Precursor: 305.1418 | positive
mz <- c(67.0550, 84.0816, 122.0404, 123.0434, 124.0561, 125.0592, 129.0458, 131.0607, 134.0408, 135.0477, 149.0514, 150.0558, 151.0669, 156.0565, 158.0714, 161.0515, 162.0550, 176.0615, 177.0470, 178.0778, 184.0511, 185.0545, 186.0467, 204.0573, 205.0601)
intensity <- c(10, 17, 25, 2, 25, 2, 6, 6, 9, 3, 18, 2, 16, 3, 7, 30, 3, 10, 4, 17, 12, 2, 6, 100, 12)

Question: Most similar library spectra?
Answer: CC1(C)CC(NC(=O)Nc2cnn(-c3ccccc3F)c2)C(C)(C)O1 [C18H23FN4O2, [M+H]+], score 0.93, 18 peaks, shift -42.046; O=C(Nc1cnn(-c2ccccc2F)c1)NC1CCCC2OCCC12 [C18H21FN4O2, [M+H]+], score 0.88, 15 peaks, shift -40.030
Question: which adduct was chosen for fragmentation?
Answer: [M+H]+
Question: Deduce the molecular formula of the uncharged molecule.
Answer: C15H17FN4O2
Question: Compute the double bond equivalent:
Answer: 9
Question: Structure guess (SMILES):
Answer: O=C(NCC1CC(O)C1)Nc1cnn(-c2ccccc2F)c1
Question: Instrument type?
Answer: Bruker timsTOF Pro 2
Question: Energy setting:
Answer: 40 eV
